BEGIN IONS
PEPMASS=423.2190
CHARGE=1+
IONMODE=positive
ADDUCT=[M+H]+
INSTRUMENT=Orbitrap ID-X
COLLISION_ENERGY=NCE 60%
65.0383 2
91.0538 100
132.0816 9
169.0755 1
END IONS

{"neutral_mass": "422.2118", "formula": "C24H27FN4O2", "smiles": "O=C(CN1CCC(F)(CO)C1)NCc1cn(Cc2ccccc2)nc1-c1ccccc1"}
